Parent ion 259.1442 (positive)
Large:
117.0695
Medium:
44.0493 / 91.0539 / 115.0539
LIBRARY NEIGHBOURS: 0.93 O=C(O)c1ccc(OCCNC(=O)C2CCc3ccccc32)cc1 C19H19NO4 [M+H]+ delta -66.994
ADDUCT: [M+H]+
FORMULA: C15H18N2O2
DIAGNOSTIC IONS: 91.0539 = benzyl/tropylium
GROUPS: amide; lactam; benzene ring
SMILES: O=C1CN(C(=O)C2Cc3ccccc3C2)CCCN1
INSTRUMENT: Orbitrap ID-X
COLLISION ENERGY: 60% (normalized)
